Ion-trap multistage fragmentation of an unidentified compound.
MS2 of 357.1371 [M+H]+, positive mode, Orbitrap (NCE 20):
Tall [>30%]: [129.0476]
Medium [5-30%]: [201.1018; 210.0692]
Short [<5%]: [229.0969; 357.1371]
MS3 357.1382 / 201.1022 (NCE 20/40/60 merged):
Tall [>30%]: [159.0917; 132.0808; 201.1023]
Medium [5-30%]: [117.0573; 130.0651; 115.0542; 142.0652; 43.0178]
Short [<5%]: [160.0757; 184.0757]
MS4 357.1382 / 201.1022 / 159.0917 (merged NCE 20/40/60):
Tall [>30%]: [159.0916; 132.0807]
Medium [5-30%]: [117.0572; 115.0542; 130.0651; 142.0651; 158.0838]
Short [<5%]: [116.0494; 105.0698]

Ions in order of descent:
C18H21N4O2S+, minus C6H8N2OS gives C12H13N2O+, minus C2H2O gives C10H11N2+
{"formula": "C18H20N4O2S", "smiles": "CC(=O)NC(Cc1c[nH]c2ccccc12)C(=O)Nc1nc(C)c(C)s1"}
